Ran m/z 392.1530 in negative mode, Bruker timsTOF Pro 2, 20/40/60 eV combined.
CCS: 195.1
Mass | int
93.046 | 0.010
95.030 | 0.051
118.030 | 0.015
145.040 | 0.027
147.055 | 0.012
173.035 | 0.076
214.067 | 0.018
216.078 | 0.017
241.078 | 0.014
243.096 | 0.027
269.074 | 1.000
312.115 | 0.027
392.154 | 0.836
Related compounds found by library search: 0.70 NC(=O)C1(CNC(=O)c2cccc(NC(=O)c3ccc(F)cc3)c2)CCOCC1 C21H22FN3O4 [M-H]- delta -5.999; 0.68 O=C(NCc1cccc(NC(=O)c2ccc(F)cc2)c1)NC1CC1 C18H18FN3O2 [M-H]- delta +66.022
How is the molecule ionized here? [M-H]-
Neutral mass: 393.1601
Based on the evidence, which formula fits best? C21H20FN5O2
Peak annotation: 269.074 C15H10FN2O2-, 173.035 C9H5N2O2-, 95.030 C6H4F-
Predicted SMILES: C1c2cncn2CCN1C(=O)NCc1cccc(NC(=O)c2cccc(F)c2)c1
